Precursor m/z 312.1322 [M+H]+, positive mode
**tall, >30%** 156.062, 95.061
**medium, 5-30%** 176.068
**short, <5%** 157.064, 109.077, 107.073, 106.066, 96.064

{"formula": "C15H16F3N3O", "precursor_ion": "C15H17F3N3O+", "groups": "amide; benzene ring; pyrazole; trifluoromethyl", "smiles": "Cc1cc(NC(=O)CCc2cnn(C)c2)ccc1C(F)(F)F", "instrument": "Bruker timsTOF Pro 2", "collision_energy": "40 eV", "ccs": "181.0"}
